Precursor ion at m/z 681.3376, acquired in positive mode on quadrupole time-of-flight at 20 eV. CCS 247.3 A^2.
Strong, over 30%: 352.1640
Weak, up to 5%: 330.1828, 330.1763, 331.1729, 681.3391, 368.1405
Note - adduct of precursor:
[2M+Na]+
Q: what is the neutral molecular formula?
C18H23N3O3
Identify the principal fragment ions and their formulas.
352.1640 C18H23N3NaO3+
